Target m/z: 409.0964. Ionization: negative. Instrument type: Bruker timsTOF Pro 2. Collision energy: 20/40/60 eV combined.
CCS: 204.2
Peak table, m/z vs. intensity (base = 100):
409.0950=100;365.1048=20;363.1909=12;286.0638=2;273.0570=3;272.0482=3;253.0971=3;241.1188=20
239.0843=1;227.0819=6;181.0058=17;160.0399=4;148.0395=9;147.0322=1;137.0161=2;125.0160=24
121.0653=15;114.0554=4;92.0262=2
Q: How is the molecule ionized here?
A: [M-H]-
Q: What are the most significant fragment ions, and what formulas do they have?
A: 365.1048 C21H18ClN2O2-, 227.0819 C13H11N2O2-, 181.0058 C9H6ClO2-, 160.0399 C9H6NO2-, 148.0395 C8H6NO2-, 125.0160 C7H6Cl-, 121.0653 C8H9O-
Q: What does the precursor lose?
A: CO2 (carbon dioxide) to 365.1048
Q: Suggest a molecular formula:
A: C22H19ClN2O4
Q: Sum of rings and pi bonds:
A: 14
Q: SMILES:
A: O=C(NC(Cc1ccccc1Cl)C(=O)O)c1cccc(OCc2cccnc2)c1
